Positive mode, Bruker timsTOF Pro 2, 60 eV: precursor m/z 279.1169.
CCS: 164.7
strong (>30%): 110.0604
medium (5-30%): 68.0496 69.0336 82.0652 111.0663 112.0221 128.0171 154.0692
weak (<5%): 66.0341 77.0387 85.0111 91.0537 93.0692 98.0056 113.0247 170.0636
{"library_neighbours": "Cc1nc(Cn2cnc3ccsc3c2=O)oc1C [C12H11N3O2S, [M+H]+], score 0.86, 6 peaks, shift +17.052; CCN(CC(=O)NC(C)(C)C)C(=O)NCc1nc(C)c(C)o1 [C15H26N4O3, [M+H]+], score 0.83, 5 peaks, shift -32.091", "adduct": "[M+H]+", "formula": "C14H18N2O2S", "fragments": "154.0692 C8H12NS+; 128.0171 C5H6NOS+; 112.0221 C5H6NS+; 110.0604 C6H8NO+; 68.0496 C4H6N+", "groups": "thiazole", "smiles": "Cc1nc(Cn2c3c(sc2=O)CC(C)CC3)oc1C", "name": "3-[(4,5-dimethyl-1,3-oxazol-2-yl)methyl]-6-methyl-2,3,4,5,6,7-hexahydro-1,3-benzothiazol-2-one"}
